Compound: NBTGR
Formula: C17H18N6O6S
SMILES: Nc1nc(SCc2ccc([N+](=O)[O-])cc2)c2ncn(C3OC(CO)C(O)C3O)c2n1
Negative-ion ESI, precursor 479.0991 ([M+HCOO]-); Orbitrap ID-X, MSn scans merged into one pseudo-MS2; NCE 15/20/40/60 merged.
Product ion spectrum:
BIG PEAKS (above 30% of base peak): 132.0314 [C5H2N5-],165.0112 [C5H3N5S-],301.0498. MID-SIZE PEAKS (5-30%): 66.0096,268.0703. SMALL PEAKS (below 5%): 238.0726.
